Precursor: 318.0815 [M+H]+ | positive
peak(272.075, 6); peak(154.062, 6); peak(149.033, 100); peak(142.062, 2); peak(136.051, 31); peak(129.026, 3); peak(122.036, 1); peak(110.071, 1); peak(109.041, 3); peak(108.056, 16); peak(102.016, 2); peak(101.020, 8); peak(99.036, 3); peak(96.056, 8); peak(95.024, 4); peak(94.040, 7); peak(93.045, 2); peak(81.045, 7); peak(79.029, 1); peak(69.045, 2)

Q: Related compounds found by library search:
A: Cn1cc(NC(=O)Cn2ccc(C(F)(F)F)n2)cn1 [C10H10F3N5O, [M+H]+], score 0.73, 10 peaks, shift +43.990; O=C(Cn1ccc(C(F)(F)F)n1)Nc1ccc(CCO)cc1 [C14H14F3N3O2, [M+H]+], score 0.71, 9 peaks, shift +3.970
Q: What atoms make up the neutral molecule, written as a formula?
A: C11H10F3N5O3
Q: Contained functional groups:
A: carboxylic acid, amide, pyrazole, trifluoromethyl
Q: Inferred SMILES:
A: O=C(O)Cn1cc(NC(=O)Cn2ccc(C(F)(F)F)n2)cn1
Q: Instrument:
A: Bruker timsTOF Pro 2
Q: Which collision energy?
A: 40 eV
Q: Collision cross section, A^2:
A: 171.8
